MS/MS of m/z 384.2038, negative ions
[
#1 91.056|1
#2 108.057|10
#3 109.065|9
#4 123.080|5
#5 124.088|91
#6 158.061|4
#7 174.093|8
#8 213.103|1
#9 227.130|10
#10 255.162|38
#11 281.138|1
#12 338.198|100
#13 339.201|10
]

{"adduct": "[M+HCOO]-", "neutral_mass": "339.2059", "formula": "C19H25N5O", "fragments": "338.198 C19H24N5O-; 255.162 C15H19N4-; 124.088 C6H10N3-", "rdbe": "10", "smiles": "CC(C)c1nnc2n1CCN(C(C(=O)NC1CC1)c1ccccc1)C2", "name": "N-cyclopropyl-2-phenyl-2-[3-(propan-2-yl)-5H,6H,7H,8H-[1,2,4]triazolo[4,3-a]pyrazin-7-yl]acetamide", "instrument": "Bruker timsTOF Pro 2", "collision_energy": "20/40/60 eV combined", "ccs": "197.2"}
